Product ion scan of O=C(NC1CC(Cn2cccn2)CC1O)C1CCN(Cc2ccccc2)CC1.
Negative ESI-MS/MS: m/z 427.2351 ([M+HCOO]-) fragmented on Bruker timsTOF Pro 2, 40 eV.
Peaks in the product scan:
67.0298, 15 C3H3N2- | 217.1323, 9 | 217.1352, 13 C13H17N2O- | 270.1605, 3 C16H20N3O- | 283.1763, 5 | 311.1726, 13 | 311.1761, 14 | 363.2185, 9 C22H27N4O- | 379.2202, 11 | 381.2292, 100 C22H29N4O2-
Collision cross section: 215.4
